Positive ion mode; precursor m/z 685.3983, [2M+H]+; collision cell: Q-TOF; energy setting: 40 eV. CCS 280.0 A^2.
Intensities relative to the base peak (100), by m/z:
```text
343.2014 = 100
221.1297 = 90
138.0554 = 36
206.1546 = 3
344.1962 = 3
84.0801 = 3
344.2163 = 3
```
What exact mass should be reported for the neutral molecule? 342.1943
Molecular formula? C20H26N2O3
Formula, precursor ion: C40H53N4O6+
Key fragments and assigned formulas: 343.2014 C20H27N2O3+, 221.1297 C12H17N2O2+, 138.0554 C7H8NO2+
What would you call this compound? 4-(2,6-dimethylphenoxy)-1-(3-ethyl-5-methyl-1,2-oxazole-4-carbonyl)piperidine
Structure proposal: CCc1noc(C)c1C(=O)N1CCC(Oc2c(C)cccc2C)CC1
